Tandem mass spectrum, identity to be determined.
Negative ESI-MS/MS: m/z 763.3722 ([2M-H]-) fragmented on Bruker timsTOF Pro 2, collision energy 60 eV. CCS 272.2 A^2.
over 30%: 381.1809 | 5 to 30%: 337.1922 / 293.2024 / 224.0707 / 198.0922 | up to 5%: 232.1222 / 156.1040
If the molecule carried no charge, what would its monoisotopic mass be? 382.1893. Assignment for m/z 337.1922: C21H25N2O2-. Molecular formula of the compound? C22H26N2O4. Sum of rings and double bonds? 11. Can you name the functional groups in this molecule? carboxylic acid; amide; benzene ring; pyridine; piperidine. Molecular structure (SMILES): Cc1cccc(Cn2cccc(C(=O)N3CCCCC3CCC(=O)O)c2=O)c1.
